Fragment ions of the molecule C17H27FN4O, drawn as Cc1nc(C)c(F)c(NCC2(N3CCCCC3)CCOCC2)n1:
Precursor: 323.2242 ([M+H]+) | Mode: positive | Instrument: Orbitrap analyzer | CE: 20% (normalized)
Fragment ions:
**Dominant** 238.1352 323.2244
**Intermediate** 86.0962 97.0646 182.1541
